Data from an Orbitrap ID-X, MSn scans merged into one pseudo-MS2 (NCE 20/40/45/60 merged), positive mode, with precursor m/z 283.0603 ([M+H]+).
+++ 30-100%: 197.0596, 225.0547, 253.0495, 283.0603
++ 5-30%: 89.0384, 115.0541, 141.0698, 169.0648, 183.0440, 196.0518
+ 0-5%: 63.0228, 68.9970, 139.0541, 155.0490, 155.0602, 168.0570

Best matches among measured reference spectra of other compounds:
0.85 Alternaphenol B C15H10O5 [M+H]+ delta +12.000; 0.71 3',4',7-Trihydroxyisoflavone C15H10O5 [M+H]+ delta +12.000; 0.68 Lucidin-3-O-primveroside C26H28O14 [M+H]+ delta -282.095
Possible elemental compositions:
C7H12FN4O5P (+0.3 ppm), C16H10O5 (+0.7 ppm), C10H16Cl2N2O3 (-2.7 ppm); 23 CHNOPSFCl formulas within 5 ppm
What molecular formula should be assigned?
C16H10O5
Label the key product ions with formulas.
253.0495 C15H9O4+; 225.0547 C14H9O3+; 89.0384 C7H5+
Which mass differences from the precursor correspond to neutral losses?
CH2O (formaldehyde) to 253.0495
Unsaturation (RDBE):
12
Chemical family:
Phenylpropanoids and polyketides / Isoflavonoids
Where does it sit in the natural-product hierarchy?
Shikimates and Phenylpropanoids; Isoflavonoids
Give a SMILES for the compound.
O=c1c(-c2ccc3c(c2)OCO3)coc2cc(O)ccc12
Name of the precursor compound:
Pseudobaptigenin
Which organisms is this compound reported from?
Trifolium pratense, Spatholobus suberectus and others
